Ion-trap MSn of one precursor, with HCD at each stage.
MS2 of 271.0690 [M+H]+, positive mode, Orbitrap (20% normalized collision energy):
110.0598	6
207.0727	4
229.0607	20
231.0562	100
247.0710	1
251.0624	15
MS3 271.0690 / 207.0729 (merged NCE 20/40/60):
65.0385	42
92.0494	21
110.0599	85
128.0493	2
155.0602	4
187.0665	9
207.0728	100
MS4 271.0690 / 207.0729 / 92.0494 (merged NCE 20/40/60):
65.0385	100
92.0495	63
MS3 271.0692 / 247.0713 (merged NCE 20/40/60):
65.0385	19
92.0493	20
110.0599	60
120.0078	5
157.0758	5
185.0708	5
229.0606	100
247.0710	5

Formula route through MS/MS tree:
C12H10F3N2O2+, minus CHFO2 gives C11H9F2N2+, minus C5H3F2N gives C6H6N+
Question: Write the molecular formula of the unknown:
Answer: C12H9F3N2O2
Question: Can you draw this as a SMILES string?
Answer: O=C(O)c1cn(Cc2ccccn2)cc1C(F)(F)F
